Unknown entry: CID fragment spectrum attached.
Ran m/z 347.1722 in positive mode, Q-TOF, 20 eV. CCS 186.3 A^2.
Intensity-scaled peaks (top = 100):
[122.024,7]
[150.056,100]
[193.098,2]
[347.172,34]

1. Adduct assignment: [M+H]+
2. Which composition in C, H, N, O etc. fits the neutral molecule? C17H22N4O4
3. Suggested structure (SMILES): CCOc1ccc(C(=O)N2CCOC(c3nnc(C(C)C)o3)C2)cn1
